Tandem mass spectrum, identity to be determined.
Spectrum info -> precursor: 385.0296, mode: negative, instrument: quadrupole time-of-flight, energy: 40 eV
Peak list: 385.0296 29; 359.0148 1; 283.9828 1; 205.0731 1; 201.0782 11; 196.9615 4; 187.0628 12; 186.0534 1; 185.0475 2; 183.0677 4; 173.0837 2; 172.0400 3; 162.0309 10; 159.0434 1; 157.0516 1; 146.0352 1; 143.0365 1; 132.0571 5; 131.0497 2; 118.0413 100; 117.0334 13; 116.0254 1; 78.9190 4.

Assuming [M-H]-, what neutral mass results? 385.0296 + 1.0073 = 386.0369 Da.
Allowing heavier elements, C17H15BrN4O2 fits at -2.5 ppm (RDBE 12).
What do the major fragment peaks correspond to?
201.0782 C10H9N4O-, loss of C7H5BrO
196.9615 C8H6BrO-, loss of C9H8N4O
187.0628 C9H7N4O-, loss of C8H7BrO
183.0677 C10H7N4-, loss of C7H7BrO2
118.0413 C6H4N3-, loss of C11H10BrNO2
117.0334 C8H5O-, loss of C9H9BrN4O
78.9190 Br-, loss of C17H14N4O2; bromide
Structural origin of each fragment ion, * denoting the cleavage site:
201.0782 *CCN(C*)C(=O)c1ccc2nc[nH]c2n1
118.0413 *c1ccc2nc[nH]c2n1
Compound: O=C(c1ccc2nc[nH]c2n1)N1CCOC(c2cccc(Br)c2)C1; Formula: C17H15BrN4O2
Exact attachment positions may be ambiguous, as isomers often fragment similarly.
